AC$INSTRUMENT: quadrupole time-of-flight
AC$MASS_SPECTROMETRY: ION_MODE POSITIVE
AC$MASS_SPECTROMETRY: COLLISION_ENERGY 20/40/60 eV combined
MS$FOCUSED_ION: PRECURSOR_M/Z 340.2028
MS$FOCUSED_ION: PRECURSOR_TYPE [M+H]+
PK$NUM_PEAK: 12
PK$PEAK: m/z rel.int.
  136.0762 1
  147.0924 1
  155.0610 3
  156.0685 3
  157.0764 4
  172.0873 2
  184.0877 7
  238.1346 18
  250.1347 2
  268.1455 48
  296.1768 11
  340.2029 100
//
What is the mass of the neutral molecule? 339.1947
The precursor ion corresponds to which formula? C20H26N3O2+
Provide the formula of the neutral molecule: C20H25N3O2
Functional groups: alcohol; aniline nitrogen; benzene ring; piperidine; pyrimidine
What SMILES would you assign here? C1C(O)C2(CCN(c3ccnc(-c4ccccc4)n3)CC2)C1OCC
Which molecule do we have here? 3-ethoxy-7-(2-phenylpyrimidin-4-yl)-7-azaspiro[3.5]nonan-1-ol
